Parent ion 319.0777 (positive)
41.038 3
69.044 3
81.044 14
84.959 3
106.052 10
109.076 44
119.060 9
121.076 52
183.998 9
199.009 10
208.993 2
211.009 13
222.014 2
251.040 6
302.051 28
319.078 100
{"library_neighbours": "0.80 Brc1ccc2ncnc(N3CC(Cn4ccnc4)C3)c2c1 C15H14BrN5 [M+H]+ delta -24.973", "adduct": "[M+H]+", "formula": "C15H15ClN4S", "fragments": "302.051 C15H13ClN3S+; 211.009 C9H8ClN2S+; 121.076 C7H9N2+; 109.076 C6H9N2+; 81.044 C4H5N2+", "smiles": "Cc1ccc(Cl)c2sc(N3CC(Cn4ccnc4)C3)nc12", "instrument": "Orbitrap ID-X", "collision_energy": "stepped or merged NCE 20/30/60"}
